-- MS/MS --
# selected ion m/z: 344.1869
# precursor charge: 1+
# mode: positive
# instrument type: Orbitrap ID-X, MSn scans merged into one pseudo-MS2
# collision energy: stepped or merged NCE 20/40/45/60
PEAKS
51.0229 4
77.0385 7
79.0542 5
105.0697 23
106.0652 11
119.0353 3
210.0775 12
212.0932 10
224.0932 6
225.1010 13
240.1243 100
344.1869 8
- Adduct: [M+H]+
- Formula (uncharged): C21H21N5
- Fragmentation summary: 240.1243 C13H14N5+; 225.1010 C12H11N5+; 210.0775 C11H8N5+; 106.0652 C7H8N+; 105.0697 C8H9+
- Lost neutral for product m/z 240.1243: C8H8
- Which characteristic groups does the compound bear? aniline nitrogen; benzene ring; pyrazole; pyrimidine
- Enter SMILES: c1nc(Nc2ccc(CC)cc2)c2cnn(Cc3ccc(C)cc3)c2n1
